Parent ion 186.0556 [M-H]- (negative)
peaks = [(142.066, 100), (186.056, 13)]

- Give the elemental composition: C11H9NO2
- What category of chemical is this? Quinolines and derivatives
- What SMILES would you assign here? Cc1cc(C(=O)O)c2ccccc2n1
- MS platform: Orbitrap ID-X
- Energy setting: merged NCE 15/20
